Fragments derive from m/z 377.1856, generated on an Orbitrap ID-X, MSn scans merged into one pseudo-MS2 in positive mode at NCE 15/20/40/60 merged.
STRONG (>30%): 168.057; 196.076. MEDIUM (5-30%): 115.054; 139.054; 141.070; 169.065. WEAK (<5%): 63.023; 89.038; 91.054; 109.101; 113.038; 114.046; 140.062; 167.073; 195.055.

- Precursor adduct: [M+H]+
- Elemental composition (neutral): C23H24N2O3
- Substructures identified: imide; aniline nitrogen; benzene ring; furan
- Deduced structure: CC1(C)C2CCC1(C)C(=O)N(CNc1ccc3c(c1)oc1ccccc13)C2=O
